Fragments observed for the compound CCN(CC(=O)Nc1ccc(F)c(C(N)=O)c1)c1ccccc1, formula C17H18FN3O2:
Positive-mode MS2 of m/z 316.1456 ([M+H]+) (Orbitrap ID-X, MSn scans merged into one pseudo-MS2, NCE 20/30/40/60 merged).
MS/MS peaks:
**>30%** 134.0962 [C9H12N+] / 106.0650 [C7H8N+]
**5-30%** 95.0491 / 77.0385 [C6H5+] / 51.0229 / 79.0541 [C6H7+] / 316.1453 [C17H19FN3O2+]
**<5%** 78.0464
